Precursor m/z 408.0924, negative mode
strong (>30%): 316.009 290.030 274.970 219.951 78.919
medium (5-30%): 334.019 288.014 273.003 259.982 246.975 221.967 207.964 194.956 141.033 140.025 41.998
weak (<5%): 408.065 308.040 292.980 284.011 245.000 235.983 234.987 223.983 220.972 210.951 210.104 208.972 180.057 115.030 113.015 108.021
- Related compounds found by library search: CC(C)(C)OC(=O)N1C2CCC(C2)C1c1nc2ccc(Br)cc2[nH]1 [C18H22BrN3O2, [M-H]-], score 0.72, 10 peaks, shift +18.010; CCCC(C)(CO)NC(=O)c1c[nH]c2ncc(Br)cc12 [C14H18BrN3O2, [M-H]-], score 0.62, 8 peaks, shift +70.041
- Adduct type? [M-H]-
- Which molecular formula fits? C18H24BrN3O3
- Best-matching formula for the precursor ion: C18H23BrN3O3-
- Precursor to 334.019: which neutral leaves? C4H10O
- Any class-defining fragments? 78.919 = bromide; 41.998 = cyanate
- Suggested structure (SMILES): CC(C)(C)OC(=O)N1C2CCC(C2)C1C(=O)Nc1ccc(Br)cc1N
- MS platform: Orbitrap ID-X, MSn scans merged into one pseudo-MS2
- Energy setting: stepped or merged NCE 20/30/40/60
